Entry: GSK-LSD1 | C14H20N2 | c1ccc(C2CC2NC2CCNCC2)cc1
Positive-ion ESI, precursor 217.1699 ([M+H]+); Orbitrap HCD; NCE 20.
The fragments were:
- Intense (30-100%): 162.1279 [C11H16N+]
- Moderate (5-30%): 56.0494 [C3H6N+],58.0650 [C3H8N+],82.0650 [C5H8N+],84.0807 [C5H10N+],91.0542 [C7H7+],119.0856 [C9H11+],174.1281 [C12H16N+],188.1438 [C13H18N+],217.1707 [C14H21N2+]
- Faint (0-5%): 70.0650 [C4H8N+],134.0965 [C9H12N+]
